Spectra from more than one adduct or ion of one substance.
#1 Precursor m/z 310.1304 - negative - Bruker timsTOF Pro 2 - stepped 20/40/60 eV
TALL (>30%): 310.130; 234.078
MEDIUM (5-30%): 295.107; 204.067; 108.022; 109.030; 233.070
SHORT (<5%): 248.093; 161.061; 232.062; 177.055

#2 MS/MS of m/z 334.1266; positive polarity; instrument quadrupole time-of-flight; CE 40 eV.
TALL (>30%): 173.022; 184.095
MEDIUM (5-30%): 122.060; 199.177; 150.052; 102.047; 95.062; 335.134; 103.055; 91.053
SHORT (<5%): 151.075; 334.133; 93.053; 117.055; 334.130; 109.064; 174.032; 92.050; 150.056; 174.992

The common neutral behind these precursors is 311.1377 from 310.1304 as [M-H]-, 311.1374 from 334.1266 as [M+Na]+.
formula: C15H21NO6
fragments: from the [M-H]- precursor, 295.107 C14H17NO6-, 234.078 C12H12NO4-, 204.067 C11H10NO3-, 109.030 C6H5O2-, 108.022 C6H4O2-
smiles: COc1cccc(C(=O)NCC2(OCCO)CCOC2)c1O
